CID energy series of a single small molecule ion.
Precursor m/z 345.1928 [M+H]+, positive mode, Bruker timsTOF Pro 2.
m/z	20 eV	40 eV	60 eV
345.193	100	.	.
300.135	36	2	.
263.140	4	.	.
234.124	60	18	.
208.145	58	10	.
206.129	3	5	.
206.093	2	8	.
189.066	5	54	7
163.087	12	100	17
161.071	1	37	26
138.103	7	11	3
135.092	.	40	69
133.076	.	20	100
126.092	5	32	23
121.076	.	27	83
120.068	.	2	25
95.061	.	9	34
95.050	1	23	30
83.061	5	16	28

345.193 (C18H25N4O3+) dominates at low energy and 133.076 (C8H9N2+) at high energy.
Q: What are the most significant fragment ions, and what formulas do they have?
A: 300.135 C16H18N3O3+, 234.124 C12H16N3O2+, 208.145 C11H18N3O+, 189.066 C10H9N2O2+, 163.087 C9H11N2O+, 161.071 C9H9N2O+, 138.103 C7H12N3+, 135.092 C8H11N2+
Q: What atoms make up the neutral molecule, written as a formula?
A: C18H24N4O3
Q: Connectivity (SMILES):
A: CCN1C(=O)CCC(C(=O)NCCc2ccco2)C1c1nccn1C
